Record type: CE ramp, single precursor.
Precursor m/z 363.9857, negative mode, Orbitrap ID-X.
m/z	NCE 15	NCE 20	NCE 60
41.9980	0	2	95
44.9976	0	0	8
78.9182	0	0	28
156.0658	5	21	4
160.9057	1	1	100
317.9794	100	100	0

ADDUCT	[M+HCOO]-
FRAGMENTS	317.9794 C11H13BrNO3S-, 78.9182 Br-, 41.9980 CNO-
FORMULA	C11H14BrNO3S
SMILES	O=C(NCC1(O)CCOCC1)c1cc(Br)cs1
